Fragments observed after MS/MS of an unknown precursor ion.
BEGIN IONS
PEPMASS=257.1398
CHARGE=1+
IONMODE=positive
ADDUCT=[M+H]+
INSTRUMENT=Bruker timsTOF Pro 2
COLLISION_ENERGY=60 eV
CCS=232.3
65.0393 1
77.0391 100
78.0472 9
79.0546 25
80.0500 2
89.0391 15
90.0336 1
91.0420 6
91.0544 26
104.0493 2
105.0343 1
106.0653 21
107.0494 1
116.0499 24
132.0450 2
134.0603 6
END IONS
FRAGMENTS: 116.0499 C8H6N+, 106.0653 C7H8N+, 91.0544 C7H7+, 91.0420 C6H5N+, 89.0391 C7H5+, 79.0546 C6H7+, 78.0472 C6H6+, 77.0391 C6H5+
FORMULA: C14H16N4O
SMILES: c12c[nH]nc1CCCN2C(=O)c1ccccc1NC
